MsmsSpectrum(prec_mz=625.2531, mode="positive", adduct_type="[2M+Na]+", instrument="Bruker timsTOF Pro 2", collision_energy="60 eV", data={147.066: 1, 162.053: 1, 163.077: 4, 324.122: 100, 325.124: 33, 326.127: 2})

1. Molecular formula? C17H19NO4
2. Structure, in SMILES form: CC(NC(=O)CCc1ccco1)c1ccc2c(c1)OCCO2
